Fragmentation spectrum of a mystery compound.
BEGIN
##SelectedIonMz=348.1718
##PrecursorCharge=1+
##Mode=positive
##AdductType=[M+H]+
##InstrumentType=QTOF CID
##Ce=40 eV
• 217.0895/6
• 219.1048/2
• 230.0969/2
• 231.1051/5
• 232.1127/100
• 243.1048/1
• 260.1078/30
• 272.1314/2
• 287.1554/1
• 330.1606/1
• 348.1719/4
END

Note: [M+H]+ assumed; M = 348.1718 - 1.0073 = 347.1645 Da.
Only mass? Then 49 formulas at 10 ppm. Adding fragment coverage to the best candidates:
C21H21N3O2 +3.3 ppm, 100%
C13H22F5N3O2 +3.8 ppm, 100%
C14H18FN9O +7.7 ppm, 99%
Parsimony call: C21H21N3O2 (+3.3 ppm, RDBE 13) beats C13H22F5N3O2, which covers the fragments equally but needs more heteroatom kinds.
How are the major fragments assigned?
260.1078 C18H14NO+, loss of C3H8N2O
232.1127 C17H14N+, loss of C4H8N2O2
231.1051 C17H13N+, loss of C4H9N2O2
217.0895 C16H11N+, loss of C5H11N2O2
Substructure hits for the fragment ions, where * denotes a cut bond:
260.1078 *C(=O)Cc1c(-c2ccccc2)nc2ccccc2c1C
232.1127 *Cc1c(-c2ccccc2)nc2ccccc2c1C
231.1051 *Cc1c(-c2ccccc2)nc2ccccc2c1C
217.0895 *c1c(-c2ccccc2)nc2ccccc2c1C
Identified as Cc1c(CC(=O)N(C)CC(N)=O)c(-c2ccccc2)nc2ccccc12 (molecular formula C21H21N3O2).
